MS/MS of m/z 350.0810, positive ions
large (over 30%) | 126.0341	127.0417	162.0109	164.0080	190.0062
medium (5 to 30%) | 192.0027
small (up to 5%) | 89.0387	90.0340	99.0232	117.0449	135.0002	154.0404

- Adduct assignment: [M+H]+
- Which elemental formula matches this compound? C18H12ClN5O
- Which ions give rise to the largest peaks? 162.0109 C9H5ClN+, 127.0417 C9H5N+, 126.0341 C9H4N+
- What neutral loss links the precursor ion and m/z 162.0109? C9H8N4O
- Resolved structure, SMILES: O=C(Nc1cccc(-c2nnc[nH]2)c1)c1ccc(Cl)c2cccnc12
- Any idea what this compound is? 5-chloro-N-[3-(4H-1,2,4-triazol-3-yl)phenyl]quinoline-8-carboxamide
- MS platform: Bruker timsTOF Pro 2
- Collision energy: 60 eV
- CCS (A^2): 184.7
